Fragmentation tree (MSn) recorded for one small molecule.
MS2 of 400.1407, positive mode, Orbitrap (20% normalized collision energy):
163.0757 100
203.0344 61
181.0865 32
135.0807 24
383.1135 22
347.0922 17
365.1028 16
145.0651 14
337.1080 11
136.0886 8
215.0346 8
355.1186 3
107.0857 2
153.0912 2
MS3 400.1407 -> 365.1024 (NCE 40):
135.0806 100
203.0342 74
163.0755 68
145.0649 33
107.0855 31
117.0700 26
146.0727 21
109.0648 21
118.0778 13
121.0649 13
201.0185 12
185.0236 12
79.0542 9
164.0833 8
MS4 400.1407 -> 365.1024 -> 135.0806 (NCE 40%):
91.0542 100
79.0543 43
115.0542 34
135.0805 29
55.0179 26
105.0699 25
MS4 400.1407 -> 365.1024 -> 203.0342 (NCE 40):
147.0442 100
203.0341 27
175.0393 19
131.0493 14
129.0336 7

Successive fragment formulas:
C21H22NO7+ -(H5NO)-> C21H17O6+ -(C12H6O5)-> C9H11O+
C21H22NO7+ -(H5NO)-> C21H17O6+ -(C10H10O2)-> C11H7O4+
1. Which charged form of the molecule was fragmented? [M+NH4]+
2. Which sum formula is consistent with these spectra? C21H18O7
3. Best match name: 2',3'-Epoxyindicolactone
4. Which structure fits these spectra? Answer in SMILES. CC1=CC(CC2(C)OC2COc2c3occc3cc3ccc(=O)oc23)OC1=O
